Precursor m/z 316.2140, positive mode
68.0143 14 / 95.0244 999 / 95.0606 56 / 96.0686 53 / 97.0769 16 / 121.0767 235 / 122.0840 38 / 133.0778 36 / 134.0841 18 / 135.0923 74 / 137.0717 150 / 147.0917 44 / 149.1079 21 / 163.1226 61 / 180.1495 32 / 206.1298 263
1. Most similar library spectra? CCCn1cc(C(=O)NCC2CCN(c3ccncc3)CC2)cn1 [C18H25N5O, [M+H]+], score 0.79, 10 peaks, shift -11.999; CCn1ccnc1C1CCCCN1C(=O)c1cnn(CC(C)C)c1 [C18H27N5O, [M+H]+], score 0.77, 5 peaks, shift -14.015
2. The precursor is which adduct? [M+H]+
3. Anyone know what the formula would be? C17H25N5O
4. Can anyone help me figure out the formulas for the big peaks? 206.1298 C11H16N3O+; 137.0717 C7H9N2O+; 135.0923 C8H11N2+; 121.0767 C7H9N2+; 95.0244 C4H3N2O+
5. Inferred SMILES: CC(C)n1cnc(C(=O)N2CCCC(Cc3nccn3C)C2)c1
6. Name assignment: 3-[(1-methyl-1H-imidazol-2-yl)methyl]-1-[1-(propan-2-yl)-1H-imidazole-4-carbonyl]piperidine
7. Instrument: Bruker timsTOF Pro 2
8. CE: 60 eV
